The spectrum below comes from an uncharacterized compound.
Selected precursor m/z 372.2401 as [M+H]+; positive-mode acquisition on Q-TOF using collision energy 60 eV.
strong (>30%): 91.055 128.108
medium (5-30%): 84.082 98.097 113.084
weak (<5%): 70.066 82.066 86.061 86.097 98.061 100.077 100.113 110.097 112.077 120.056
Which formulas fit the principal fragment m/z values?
128.108 C7H14NO+, 98.097 C6H12N+, 91.055 C7H7+
The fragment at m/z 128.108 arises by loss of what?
C13H16N4O
Which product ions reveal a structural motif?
100.077 = methylene-morpholinium; 91.055 = benzyl/tropylium
Neutral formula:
C20H29N5O2
Sum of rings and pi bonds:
9
Which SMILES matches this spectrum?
CC1CN(CCN2CCOCC2c2ncn(Cc3ccccc3)n2)CCO1
